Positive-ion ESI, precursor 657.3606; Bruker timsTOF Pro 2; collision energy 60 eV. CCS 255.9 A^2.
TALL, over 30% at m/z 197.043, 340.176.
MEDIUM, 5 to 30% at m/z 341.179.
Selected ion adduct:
[2M+Na]+
Formula:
C16H23N5O2
Assign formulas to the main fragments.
197.043 C8H6N4NaO+
What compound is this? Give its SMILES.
N(Cc1nnc2ccccn12)C(=O)N1CCOCC1CC(C)C
